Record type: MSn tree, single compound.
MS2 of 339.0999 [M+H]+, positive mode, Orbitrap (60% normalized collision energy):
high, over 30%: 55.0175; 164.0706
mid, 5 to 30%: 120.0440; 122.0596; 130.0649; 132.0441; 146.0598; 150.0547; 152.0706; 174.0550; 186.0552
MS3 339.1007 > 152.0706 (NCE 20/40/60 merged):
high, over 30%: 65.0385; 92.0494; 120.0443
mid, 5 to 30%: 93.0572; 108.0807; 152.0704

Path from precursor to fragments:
C15H19N2O5S+ -(C7H9NO3S)-> C8H10NO2+
Q: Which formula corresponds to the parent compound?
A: C15H18N2O5S
Q: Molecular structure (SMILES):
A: COC(=O)c1ccc(NC(=O)C2CN(S(=O)(=O)C3CC3)C2)cc1
